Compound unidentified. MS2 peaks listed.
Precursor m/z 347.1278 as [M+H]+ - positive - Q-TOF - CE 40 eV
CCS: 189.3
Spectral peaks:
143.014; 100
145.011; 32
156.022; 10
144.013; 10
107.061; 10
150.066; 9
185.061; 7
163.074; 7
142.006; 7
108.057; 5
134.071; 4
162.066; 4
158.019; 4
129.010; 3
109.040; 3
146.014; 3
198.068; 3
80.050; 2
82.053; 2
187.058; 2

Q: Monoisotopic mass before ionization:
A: 346.1197
Q: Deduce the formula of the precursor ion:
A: C17H20ClN4O2+
Q: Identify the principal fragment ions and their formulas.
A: 156.022 C7H7ClNO+, 150.066 C7H8N3O+, 142.006 C6H5ClNO+
Q: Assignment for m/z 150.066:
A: C7H8N3O+
Q: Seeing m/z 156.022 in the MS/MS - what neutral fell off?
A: C10H13N3O
Q: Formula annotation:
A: C17H19ClN4O2
Q: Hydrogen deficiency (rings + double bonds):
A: 10
Q: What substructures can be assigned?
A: aniline nitrogen; benzene ring; pyrazole; aryl chloride
Q: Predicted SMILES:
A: CCCOc1ccc(Cl)cc1NCc1cc(-c2cnn(C)c2)no1
